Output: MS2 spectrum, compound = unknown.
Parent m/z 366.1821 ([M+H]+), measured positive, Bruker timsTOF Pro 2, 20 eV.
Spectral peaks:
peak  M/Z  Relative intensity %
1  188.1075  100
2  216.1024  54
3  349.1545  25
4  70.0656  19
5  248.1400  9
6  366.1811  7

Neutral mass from [M+H]+: 366.1821 - 1.0073 = 365.1748 Da.
Mass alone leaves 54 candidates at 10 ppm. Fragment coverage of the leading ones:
C14H23N9OS +0.5 ppm, 100%
C21H23N3O3 +2.4 ppm, 100%
C21H23F4N -5.0 ppm, 100%
Fragment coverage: C21H23N3O3 equals C21H23F4N. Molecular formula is C21H23N3O3 (+2.4 ppm, RDBE 12).
Taking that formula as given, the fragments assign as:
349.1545 C21H21N2O3+, loss of ammonia (H3N)
248.1400 C13H18N3O2+, loss of C8H6O
216.1024 C13H14NO2+, loss of C8H10N2O
188.1075 C12H14NO+, loss of C9H10N2O2
70.0656 C4H8N+, loss of C17H16N2O3; pyrrolinium (proline/pyrrolidine immonium)
Compound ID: N-[(4-carbamoylphenyl)methyl]-1-(2-phenylacetyl)pyrrolidine-2-carboxamide; molecular formula C21H23N3O3; SMILES NC(=O)c1ccc(CNC(=O)C2CCCN2C(=O)Cc2ccccc2)cc1
